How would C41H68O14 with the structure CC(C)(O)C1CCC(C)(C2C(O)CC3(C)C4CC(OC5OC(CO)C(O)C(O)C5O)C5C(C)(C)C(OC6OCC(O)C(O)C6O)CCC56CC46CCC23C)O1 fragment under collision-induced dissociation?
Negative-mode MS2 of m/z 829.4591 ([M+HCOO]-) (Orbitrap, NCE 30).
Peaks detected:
strong (>30%): 71.0135 89.0239 119.0345
